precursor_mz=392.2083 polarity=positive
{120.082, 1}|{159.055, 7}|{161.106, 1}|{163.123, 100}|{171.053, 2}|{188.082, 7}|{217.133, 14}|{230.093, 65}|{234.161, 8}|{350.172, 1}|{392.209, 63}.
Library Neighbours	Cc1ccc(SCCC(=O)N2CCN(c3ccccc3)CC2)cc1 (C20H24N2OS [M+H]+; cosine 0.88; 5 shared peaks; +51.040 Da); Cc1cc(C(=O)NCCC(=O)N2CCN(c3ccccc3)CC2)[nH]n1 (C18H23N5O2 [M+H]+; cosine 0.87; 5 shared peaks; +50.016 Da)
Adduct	[M+H]+
Formula	C22H25N5O2
Fragments	234.161 C13H20N3O+, 230.093 C12H12N3O2+, 217.133 C13H17N2O+, 163.123 C10H15N2+, 159.055 C9H7N2O+
Name	2-(1H-indazol-6-yl)-N-[3-oxo-3-(4-phenylpiperazin-1-yl)propyl]acetamide
Smiles	c1(CC(=O)NCCC(=O)N2CCN(c3ccccc3)CC2)ccc2cn[nH]c2c1
Instrument	Bruker timsTOF Pro 2
Collision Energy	20 eV
Ccs	195.9
